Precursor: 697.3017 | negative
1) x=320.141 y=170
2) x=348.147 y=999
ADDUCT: [2M-H]-
FORMULA: C19H19N5O2
PRECURSOR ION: C38H37N10O4-
FRAGMENTS: 348.147 C19H18N5O2-
RDBE: 13
SMILES: O=C(c1ccc2[nH]nnc2n1)N1CC(c2ccccc2)C2COCCC21
INSTRUMENT: Bruker timsTOF Pro 2
COLLISION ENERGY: 20/40/60 eV combined
CCS: 251.6
